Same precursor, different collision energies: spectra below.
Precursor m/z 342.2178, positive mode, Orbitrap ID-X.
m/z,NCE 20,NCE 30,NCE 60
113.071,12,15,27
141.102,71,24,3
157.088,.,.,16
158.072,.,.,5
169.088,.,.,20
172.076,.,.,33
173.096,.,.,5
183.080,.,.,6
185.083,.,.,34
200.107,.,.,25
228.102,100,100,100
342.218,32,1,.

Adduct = [M+H]+
Fragments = 228.102 C14H14NO2+, 200.107 C13H14NO+, 185.083 C12H11NO+, 172.076 C11H10NO+, 169.088 C12H11N+, 157.088 C11H11N+, 141.102 C7H13N2O+, 113.071 C5H9N2O+
Formula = C20H27N3O2
Name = 1-[1-ETHYL-4-(4-METHOXYPHENYL)-1H-PYRROLE-2-CARBONYL]-4-METHYL-1,4-DIAZEPANE
Smiles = C1CN(C)CCN(C(=O)c2cc(-c3ccc(OC)cc3)cn2CC)C1
